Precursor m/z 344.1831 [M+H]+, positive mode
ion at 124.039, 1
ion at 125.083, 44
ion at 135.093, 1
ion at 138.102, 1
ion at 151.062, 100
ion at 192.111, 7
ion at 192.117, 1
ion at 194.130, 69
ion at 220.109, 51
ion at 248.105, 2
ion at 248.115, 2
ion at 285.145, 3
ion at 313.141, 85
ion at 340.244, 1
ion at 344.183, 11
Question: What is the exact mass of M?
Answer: 343.1757
Question: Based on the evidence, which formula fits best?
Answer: C16H21N7O2
Question: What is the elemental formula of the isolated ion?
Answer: C16H22N7O2+
Question: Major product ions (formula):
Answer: 313.141 C15H17N6O2+, 285.145 C14H17N6O+, 220.109 C11H14N3O2+, 194.130 C10H16N3O+, 192.111 C10H14N3O+, 151.062 C6H7N4O+, 125.083 C5H9N4+
Question: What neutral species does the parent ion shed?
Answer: CH5N (methylamine) to 313.141
Question: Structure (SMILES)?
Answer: Cc1c(C2C(C(=O)Nc3nncn3C3CC3)CC(=O)N2C)cnn1C
Question: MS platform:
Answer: Bruker timsTOF Pro 2
Question: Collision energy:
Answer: 20 eV
Question: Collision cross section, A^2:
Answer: 180.4
